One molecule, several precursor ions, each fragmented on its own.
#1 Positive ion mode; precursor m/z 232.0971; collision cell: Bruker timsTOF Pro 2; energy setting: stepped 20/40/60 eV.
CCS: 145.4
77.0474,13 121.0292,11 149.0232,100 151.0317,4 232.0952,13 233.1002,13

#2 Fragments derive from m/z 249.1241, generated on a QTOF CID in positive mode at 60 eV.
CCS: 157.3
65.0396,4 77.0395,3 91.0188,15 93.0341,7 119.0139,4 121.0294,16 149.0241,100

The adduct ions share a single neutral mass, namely 248.1164 from 232.0971 as [M+H-NH3]+; 248.1168 from 249.1241 as [M+H]+.
{"formula": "C13H16N2O3", "fragments": "from the [M+H-NH3]+ precursor, 149.0232 C8H5O3+, 121.0292 C7H5O2+", "smiles": "NC1CCCN(C(=O)c2cccc3c2OCO3)C1"}
